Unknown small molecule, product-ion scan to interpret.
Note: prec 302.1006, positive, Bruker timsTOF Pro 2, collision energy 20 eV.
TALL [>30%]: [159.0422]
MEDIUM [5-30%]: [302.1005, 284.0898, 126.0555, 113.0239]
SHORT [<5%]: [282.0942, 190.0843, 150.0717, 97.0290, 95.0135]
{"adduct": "[M+H]+", "formula": "C14H14F3NO3", "smiles": "CN(Cc1ccccc1C(F)(F)F)C(=O)C1(C(=O)O)CC1"}
